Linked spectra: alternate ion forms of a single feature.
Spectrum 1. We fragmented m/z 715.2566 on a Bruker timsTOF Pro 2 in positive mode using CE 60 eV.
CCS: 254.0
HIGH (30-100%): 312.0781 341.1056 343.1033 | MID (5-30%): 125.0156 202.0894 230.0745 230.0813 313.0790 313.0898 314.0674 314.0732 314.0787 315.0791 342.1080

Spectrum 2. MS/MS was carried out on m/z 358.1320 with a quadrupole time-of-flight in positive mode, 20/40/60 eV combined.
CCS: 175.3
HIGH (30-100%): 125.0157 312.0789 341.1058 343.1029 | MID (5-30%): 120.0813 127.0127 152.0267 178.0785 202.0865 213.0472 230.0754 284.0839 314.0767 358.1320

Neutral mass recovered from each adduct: 357.1247 from 715.2566 as [2M+H]+; 357.1247 from 358.1320 as [M+H]+.
State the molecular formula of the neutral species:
C19H20ClN3O2
Which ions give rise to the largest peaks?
from the [2M+H]+ precursor, 341.1056 C19H18ClN2O2+, 125.0156 C7H6Cl+
Predicted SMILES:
C1(C(=O)Nc2cccc(CN)c2)CC(=O)N(Cc2ccccc2Cl)C1
Compound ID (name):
N-[3-(aminomethyl)phenyl]-1-[(2-chlorophenyl)methyl]-5-oxopyrrolidine-3-carboxamide
